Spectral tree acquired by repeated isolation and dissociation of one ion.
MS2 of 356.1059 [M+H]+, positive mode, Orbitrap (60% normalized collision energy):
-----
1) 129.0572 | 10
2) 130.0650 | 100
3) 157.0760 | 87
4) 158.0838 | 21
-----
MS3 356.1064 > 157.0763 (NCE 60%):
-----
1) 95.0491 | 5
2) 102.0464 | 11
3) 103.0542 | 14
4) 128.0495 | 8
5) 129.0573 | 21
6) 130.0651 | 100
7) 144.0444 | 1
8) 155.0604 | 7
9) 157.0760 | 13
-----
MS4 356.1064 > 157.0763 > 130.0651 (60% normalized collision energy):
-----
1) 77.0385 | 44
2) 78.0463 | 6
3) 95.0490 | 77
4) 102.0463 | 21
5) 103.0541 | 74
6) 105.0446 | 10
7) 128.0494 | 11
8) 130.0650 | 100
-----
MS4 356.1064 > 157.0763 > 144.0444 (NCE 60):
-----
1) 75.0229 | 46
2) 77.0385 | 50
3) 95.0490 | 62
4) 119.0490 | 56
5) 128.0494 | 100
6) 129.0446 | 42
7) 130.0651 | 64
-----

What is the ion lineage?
C18H18N3O3S+ -(C8H9NO3S)-> C10H9N2+ -(CHN)-> C9H8N+
Suggest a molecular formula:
C18H17N3O3S
Give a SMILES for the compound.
CNC(=O)c1ccc(S(=O)(=O)N(C)c2cccc3cccnc23)cc1
